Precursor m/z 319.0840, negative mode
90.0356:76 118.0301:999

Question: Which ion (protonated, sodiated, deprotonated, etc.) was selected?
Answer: [M-H]-
Question: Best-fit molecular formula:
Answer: C17H12N4O3
Question: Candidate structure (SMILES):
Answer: COc1ccc(-c2nnc3c4ccccc4[nH]c(=O)n3c2=O)cc1
Question: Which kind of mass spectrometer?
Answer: Bruker timsTOF Pro 2
Question: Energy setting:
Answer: 60 eV
Question: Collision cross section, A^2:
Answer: 174.6
